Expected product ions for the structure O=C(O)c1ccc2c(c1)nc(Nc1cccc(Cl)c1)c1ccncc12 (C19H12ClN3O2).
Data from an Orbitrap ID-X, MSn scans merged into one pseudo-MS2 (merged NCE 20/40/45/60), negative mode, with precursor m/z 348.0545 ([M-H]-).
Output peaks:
+++ (30-100%): 304.0634 [C18H11ClN3-],348.0528 [C19H11ClN3O2-]. ++ (5-30%): 268.0870 [C18H10N3-]. + (0-5%): 267.0791 [C18H9N3-],277.0527.
